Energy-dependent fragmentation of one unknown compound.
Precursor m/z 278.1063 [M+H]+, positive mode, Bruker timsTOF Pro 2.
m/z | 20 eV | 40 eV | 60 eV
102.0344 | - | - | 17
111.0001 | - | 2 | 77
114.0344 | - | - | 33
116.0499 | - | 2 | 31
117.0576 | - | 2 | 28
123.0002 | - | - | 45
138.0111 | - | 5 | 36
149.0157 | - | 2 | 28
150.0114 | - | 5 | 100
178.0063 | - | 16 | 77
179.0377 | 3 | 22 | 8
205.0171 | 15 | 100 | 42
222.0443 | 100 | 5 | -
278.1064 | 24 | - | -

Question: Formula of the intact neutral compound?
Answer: C14H16ClN3O
Question: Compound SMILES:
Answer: CC(C)(C)n1cc(C(N)=O)c(-c2ccccc2Cl)n1
